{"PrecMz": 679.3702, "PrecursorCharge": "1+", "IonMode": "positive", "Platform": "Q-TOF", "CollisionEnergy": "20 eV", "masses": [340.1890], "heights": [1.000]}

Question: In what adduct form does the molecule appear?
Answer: [2M+H]+
Question: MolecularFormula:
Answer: C17H21N7O
Question: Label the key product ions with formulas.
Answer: 340.1890 C17H22N7O+
